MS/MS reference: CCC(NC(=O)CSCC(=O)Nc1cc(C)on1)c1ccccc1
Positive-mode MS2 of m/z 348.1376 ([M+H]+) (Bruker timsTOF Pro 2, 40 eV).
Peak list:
91.0546 100 C7H7+
99.0557 22 C4H7N2O+
104.0171 14 C3H6NOS+
111.0558 6 C5H7N2O+
119.0857 8 C9H11+
171.0231 3
185.0385 5
CCS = 178.3
